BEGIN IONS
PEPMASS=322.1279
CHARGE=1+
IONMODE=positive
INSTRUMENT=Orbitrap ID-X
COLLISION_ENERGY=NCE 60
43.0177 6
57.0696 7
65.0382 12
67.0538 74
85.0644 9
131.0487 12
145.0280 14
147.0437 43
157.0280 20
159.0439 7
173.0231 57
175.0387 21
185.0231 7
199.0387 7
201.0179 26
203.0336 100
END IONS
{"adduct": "[M+NH4]+", "candidate_formulas": "C8H20N2O8S (+0.1 ppm), C16H16O6 (-2.0 ppm), C12H12F4N4O (-2.1 ppm), C14H16ClF3N2 (-4.4 ppm), C17H20OS2 (-4.9 ppm); 26 CHNOPSFCl formulas within 5 ppm", "formula": "C16H16O6", "fragments": "203.0336 C11H7O4+, 173.0231 C10H5O3+, 67.0538 C5H7+", "np_class": "Shikimates and Phenylpropanoids; Coumarins", "name": "Heraclenol", "smiles": "CC(C)(O)C(O)COc1c2occc2cc2ccc(=O)oc12"}
